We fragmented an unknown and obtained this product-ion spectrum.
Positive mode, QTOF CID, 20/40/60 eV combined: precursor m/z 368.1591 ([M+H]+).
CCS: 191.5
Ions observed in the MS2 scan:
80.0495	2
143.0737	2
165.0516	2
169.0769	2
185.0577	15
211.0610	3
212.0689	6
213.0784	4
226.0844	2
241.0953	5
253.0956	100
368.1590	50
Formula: C18H20F3N3O2
Name: N-{[4-(3,5-dimethyl-1H-pyrazol-1-yl)-2-(trifluoromethyl)phenyl]methyl}oxolane-2-carboxamide
Smiles: Cc1cc(C)n(-c2ccc(CNC(=O)C3CCCO3)c(C(F)(F)F)c2)n1
